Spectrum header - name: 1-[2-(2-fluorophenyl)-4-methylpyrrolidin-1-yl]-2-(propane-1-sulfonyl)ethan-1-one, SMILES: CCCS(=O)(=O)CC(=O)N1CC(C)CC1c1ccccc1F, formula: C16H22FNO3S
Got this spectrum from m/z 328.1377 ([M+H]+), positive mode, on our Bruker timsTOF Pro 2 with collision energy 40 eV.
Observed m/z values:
m/e,RA,assignment
163.092,60,C11H12F+
161.077,9,C11H10F+
148.069,22,C10H9F+
143.086,6,C11H11+
135.061,100,C9H8F+
134.052,6,C9H7F+
133.045,6,C9H6F+
128.062,5,C10H8+
123.061,28,C8H8F+
121.045,6,C8H6F+
115.055,10,
109.045,63,C7H6F+
Ion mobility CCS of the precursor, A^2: 172.9
